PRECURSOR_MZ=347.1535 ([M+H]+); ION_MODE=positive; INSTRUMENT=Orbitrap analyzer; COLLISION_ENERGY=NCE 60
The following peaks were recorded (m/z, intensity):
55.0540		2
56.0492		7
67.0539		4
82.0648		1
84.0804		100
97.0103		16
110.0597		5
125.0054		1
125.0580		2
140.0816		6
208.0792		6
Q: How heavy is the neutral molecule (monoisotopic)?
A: 346.1463
Q: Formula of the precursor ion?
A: C17H23N4O2S+
Q: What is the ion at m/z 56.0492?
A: C3H6N+
Q: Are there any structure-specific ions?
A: 84.0804 = tetrahydropyridinium (piperidine type)
Q: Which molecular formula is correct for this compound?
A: C17H22N4O2S
Q: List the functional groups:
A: amide; aniline nitrogen; piperidine; thiophene
Q: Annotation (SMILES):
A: CN(C)c1nccnc1OC1CCCN(C(=O)Cc2cccs2)C1
